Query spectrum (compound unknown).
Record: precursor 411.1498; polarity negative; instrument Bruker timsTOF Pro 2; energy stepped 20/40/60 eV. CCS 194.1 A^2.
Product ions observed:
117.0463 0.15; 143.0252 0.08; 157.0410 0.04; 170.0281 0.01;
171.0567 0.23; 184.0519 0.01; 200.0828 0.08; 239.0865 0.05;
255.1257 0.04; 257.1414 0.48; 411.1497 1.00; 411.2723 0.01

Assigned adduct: [M-H]-. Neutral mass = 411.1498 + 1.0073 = 412.1571 Da.
Considering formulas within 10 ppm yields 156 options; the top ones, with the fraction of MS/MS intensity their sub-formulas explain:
C19H18F2N8O -0.2 ppm, 100%
C21H24N4O3S +0.4 ppm, 100%
C21H21F5N2O -0.8 ppm, 100%
C13H20N10O6 +0.8 ppm, 100%
C24H20F4N2 +2.0 ppm, 100%
Fragments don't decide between C21H24N4O3S and C13H20N10O6 here. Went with C21H24N4O3S (+0.4 ppm, RDBE 12).
Fragment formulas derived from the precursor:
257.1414 C14H17N4O-, loss of C7H6O2S
255.1257 C14H15N4O-, loss of C7H8O2S
200.0828 C11H10N3O-, loss of C10H13NO2S
171.0567 C10H7N2O-, loss of C11H16N2O2S
157.0410 C9H5N2O-, loss of C12H18N2O2S
143.0252 C8H3N2O-, loss of C13H20N2O2S
117.0463 C7H5N2-, loss of C14H18N2O3S
Likely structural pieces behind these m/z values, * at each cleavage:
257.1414 *N1CCN(CCC(=O)Nc2ccc(C#N)cc2)CC1
255.1257 *N1CCN(CCC(=O)Nc2ccc(C#N)cc2)CC1
171.0567 *CCC(=O)Nc1ccc(C#N)cc1
157.0410 *CC(=O)Nc1ccc(C#N)cc1
Structure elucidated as N#Cc1ccc(NC(=O)CCN2CCN(S(=O)(=O)Cc3ccccc3)CC2)cc1; its formula is C21H24N4O3S.
